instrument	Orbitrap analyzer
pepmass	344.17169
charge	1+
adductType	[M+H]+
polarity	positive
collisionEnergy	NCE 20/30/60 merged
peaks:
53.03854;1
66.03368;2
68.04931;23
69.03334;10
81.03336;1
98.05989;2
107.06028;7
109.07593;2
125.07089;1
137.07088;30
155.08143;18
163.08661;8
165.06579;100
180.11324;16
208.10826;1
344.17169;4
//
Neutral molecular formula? C17H21N5O3. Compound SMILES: Cc1ncn(CC(=O)NCCn2nc(C3CC3)ccc2=O)c(=O)c1C.
